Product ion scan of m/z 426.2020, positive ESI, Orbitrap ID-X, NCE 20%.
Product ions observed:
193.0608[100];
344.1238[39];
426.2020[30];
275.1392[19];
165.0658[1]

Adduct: [M+H]+
Candidate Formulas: C23H27N3O5 (-0.8 ppm), C19H23F4N7 (-0.9 ppm), C17H28N7O4P (+1.6 ppm), C16H32F4NO5P (-1.6 ppm), C24H31N3S2 (-2.9 ppm); 58 CHNOPSFCl formulas within 5 ppm
Formula: C23H27N3O5
Precursor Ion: C23H28N3O5+
Fragments: 344.1238 C17H18N3O5+; 275.1392 C15H19N2O3+; 193.0608 C9H9N2O3+
Rdbe: 12
Smiles: O=C(Cn1c2c(c(=O)n(C3CCCCC3)c1=O)CCC2)Nc1ccc2c(c1)OCCO2
